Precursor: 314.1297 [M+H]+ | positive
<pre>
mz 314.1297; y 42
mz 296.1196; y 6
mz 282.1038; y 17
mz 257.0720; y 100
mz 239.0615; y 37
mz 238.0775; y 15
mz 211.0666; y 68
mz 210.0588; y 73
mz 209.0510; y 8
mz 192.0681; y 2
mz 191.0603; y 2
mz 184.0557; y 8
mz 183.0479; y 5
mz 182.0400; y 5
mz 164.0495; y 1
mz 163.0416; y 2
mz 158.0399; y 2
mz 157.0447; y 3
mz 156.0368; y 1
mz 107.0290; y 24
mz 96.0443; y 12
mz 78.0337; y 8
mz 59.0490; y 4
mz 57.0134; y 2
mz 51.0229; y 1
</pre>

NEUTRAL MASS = 313.1227
FORMULA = C17H16FN3O2
FRAGMENTS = 296.1196 C17H15FN3O+; 282.1038 C16H13FN3O+; 239.0615 C14H8FN2O+; 238.0775 C14H9FN3+; 211.0666 C13H8FN2+; 210.0588 C13H7FN2+; 209.0510 C13H6FN2+; 59.0490 C3H7O+
NEUTRAL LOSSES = H2O (water) to 296.1196; CH4O (methanol) to 282.1038
GROUPS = amide; methoxy; benzene ring; pyridine; imidazole; aryl fluoride
SMILES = COCCNC(=O)c1nc2ccccn2c1-c1ccc(F)cc1
INSTRUMENT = Orbitrap ID-X, MSn scans merged into one pseudo-MS2
COLLISION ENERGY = stepped or merged NCE 20/30/40/60
